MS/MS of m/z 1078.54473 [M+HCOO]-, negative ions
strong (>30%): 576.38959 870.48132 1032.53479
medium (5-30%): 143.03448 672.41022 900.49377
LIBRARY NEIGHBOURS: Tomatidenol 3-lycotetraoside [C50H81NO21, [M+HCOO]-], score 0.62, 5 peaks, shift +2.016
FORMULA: C50H83NO21
FRAGMENTS: 1032.53479 C50H82NO21-, 576.38959 C33H54NO7-, 143.03448 C6H7O4-
GROUPS: alcohol, secondary amine, glycoside, piperidine, steroid-type tetracycle
SMILES: CC1CCC2(NC1)OC1CC3C4CCC5CC(OC6OC(CO)C(OC7OC(CO)C(O)C(OC8OCC(O)C(O)C8O)C7OC7OC(CO)C(O)C(O)C7O)C(O)C6O)CCC5(C)C4CCC3(C)C1C2C
NAME: Tomatine
INSTRUMENT: Orbitrap ID-X
COLLISION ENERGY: 20% (normalized)
